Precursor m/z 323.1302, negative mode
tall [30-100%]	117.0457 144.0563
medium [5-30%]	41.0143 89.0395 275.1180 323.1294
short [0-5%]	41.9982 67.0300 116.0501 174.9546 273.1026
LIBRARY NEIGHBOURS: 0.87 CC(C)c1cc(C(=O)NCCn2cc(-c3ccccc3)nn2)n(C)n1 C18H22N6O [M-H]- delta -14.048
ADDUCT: [M-H]-
NEUTRAL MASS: 324.1386
FORMULA: C18H17FN4O
PRECURSOR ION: C18H16FN4O-
FRAGMENTS: 144.0563 C8H6N3-, 116.0501 C8H6N-, 89.0395 C7H5-
SMILES: Fc1c(C)cccc1C(=O)NCCn1cc(-c2ccccc2)nn1
INSTRUMENT: Orbitrap ID-X, MSn scans merged into one pseudo-MS2
COLLISION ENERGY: NCE 15/20/40/60 merged
